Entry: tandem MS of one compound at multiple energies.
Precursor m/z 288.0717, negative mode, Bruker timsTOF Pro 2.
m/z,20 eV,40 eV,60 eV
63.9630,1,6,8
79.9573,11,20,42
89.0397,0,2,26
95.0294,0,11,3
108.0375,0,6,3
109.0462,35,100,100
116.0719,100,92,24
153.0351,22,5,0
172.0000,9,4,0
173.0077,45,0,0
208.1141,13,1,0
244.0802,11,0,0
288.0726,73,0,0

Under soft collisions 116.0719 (C5H10NO2-) leads; under hard collisions 109.0462 (C7H6F-) leads.
Note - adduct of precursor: [M-H]-
Which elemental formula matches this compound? C12H16FNO4S
Any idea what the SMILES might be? CCCN(CC(=O)O)S(=O)(=O)Cc1cccc(F)c1
